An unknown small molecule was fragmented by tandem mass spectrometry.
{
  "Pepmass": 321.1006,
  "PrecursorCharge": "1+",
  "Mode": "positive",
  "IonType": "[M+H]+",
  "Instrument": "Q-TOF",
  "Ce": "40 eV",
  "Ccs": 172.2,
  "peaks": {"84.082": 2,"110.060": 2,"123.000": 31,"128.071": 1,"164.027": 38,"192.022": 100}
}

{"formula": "C16H17ClN2O3", "smiles": "Cn1c(C(=O)N2CCC(C(=O)O)CC2)c(Cl)c2ccccc21"}
